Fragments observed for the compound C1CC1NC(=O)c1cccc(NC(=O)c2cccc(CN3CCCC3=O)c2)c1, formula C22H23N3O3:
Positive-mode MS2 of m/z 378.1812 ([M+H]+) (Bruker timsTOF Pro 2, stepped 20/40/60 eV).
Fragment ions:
strong (>30%): 119.0500 [C8H7O+] 200.0712 [C12H10NO2+] 202.0865 [C12H12NO2+] 238.0866 [C15H12NO2+] 321.1238 [C19H17N2O3+] 378.1817 [C22H24N3O3+]
medium (5-30%): 91.0549 [C7H7+] 165.0706 180.0818 [C13H10N+] 192.0809 [C14H10N+] 208.0762 [C14H10NO+] 210.0920 [C14H12NO+]
weak (<5%): 90.0467 [C7H6+] 118.0423 167.0739 [C12H9N+] 182.0971 [C13H12N+] 190.0661 [C14H8N+] 207.0686 [C14H9NO+] 236.0709 [C15H10NO2+] 360.1709 [C22H22N3O2+]
